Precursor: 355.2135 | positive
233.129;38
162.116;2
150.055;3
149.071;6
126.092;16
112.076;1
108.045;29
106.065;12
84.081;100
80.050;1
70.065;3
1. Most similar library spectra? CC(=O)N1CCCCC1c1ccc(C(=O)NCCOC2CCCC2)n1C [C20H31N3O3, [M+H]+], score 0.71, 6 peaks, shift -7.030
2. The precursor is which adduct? [M+H]+
3. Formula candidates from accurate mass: C20H26N4O2 (+1.8 ppm), C19H30O6 (+5.6 ppm), C17H27F5N2 (-9.1 ppm); 41 CHNOPSFCl formulas within 10 ppm
4. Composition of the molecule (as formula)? C20H26N4O2
5. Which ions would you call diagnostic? 84.081 = tetrahydropyridinium (piperidine type)
6. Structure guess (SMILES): CC(=O)N1CCCCC1c1ccc(C(=O)NC(C)c2ccccn2)n1C
7. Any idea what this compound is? 5-(1-acetylpiperidin-2-yl)-1-methyl-N-[1-(pyridin-2-yl)ethyl]-1H-pyrrole-2-carboxamide
8. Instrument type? Bruker timsTOF Pro 2
9. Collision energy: 40 eV
10. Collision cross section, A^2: 192.6
